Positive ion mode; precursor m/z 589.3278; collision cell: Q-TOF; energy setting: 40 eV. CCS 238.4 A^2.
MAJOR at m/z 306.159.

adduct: [2M+Na]+
formula: C17H21N3O
